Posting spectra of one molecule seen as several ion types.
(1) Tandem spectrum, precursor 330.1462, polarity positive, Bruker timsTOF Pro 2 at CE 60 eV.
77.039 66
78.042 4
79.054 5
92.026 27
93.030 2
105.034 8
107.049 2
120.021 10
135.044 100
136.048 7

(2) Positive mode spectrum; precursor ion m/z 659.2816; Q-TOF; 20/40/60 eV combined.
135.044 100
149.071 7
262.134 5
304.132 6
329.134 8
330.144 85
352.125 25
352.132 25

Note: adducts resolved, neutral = 329.1389 from 330.1462 as [M+H]+, 329.1372 from 659.2816 as [2M+H]+.
- Composition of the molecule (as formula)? C17H19N3O4
- What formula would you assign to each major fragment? from the [2M+H]+ precursor, 330.144 C17H20N3O4+; 149.071 C8H9N2O+; 135.044 C8H7O2+
- Candidate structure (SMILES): COc1ccccc1C(=O)N1CCCCC1c1[nH]ncc1C(=O)O
